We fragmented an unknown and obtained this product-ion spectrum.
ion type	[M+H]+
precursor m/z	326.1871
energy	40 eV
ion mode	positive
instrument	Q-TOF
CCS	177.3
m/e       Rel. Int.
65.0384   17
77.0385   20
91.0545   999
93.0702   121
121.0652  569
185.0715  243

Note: [M+H]+ assumed; M = 326.1871 - 1.0073 = 325.1798 Da.
28 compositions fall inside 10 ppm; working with C19H23N3O2 (+2.4 ppm; RDBE 10).
Interpreting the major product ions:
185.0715 C11H9N2O+, loss of C8H15NO
121.0652 C8H9O+, loss of C11H15N3O
93.0702 C7H9+, loss of C12H15N3O2
91.0545 C7H7+, loss of C12H17N3O2; benzyl/tropylium
Substructure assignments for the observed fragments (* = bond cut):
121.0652 *Cc1ccccc1OC
93.0702 *Cc1ccccc1*
91.0545 *Cc1ccccc1*
The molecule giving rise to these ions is COc1ccccc1CN(C(=O)c1cc(N(C)C)ccn1)C1CC1 (C19H23N3O2).
